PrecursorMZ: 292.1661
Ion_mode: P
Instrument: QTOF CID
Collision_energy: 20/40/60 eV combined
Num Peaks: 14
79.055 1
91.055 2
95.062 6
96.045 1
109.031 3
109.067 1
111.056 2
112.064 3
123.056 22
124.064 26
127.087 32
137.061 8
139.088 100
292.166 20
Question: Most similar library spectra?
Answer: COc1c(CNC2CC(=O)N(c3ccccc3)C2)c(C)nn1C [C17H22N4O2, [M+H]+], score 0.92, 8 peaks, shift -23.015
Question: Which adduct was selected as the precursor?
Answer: [M+H]+
Question: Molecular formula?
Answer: C15H21N3O3
Question: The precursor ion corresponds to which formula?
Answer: C15H22N3O3+
Question: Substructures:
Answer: amide, methoxy, furan, pyrazole
Question: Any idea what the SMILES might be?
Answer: C(=O)(NCc1c(C)nn(C)c1OC)c1occc1C(C)C
